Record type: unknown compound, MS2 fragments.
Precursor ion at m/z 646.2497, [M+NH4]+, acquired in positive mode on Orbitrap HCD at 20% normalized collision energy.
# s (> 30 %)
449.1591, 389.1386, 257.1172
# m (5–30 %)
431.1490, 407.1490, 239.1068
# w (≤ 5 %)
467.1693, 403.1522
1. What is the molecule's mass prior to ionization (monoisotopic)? 628.2156
2. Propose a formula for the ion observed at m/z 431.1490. C26H23O6+
3. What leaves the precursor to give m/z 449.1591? C6H15NO6
4. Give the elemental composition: C32H36O13
5. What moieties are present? lactone; phenol; alcohol; glycoside; benzene ring
6. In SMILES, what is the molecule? CC=C1C(OC2OC(CO)C(O)C(O)C2O)OC=C2C(=O)OCCc3ccc(O)c(c3)Oc3ccc(cc3)CCOC(=O)CC21
7. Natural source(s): Fraxinus uhdei
